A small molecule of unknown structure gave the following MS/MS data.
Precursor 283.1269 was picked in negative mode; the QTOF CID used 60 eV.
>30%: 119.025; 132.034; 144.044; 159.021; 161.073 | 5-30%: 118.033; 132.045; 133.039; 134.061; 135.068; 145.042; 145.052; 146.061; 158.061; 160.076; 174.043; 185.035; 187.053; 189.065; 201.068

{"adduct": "[M-H]-", "neutral_mass": "284.1336", "precursor_ion": "C14H17F2N2O2-", "fragments": "201.068 C11H9N2O2-; 144.044 C9H6NO-; 135.068 C8H9NO-; 134.061 C8H8NO-; 132.045 C8H6NO-", "formula": "C14H18F2N2O2", "rdbe": "6", "groups": "amide; phenol; pyridine", "smiles": "c1(O)cc(C(=O)N(CC(F)F)C2CC2)cc(C(C)C)n1", "name": "N-cyclopropyl-N-(2,2-difluoroethyl)-2-hydroxy-6-(propan-2-yl)pyridine-4-carboxamide"}
